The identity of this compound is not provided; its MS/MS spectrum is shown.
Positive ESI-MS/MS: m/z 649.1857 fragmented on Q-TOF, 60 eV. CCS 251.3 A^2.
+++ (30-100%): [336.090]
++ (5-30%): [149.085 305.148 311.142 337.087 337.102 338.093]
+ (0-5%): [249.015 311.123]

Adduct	[2M+Na]+
Neutral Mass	313.0984
Precursor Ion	C28H38N2NaO10S2+
Formula	C14H19NO5S
Rdbe	6
Smiles	C(C)N(C1(C(=O)O)CC1)S(=O)(=O)c1cccc(OCC)c1
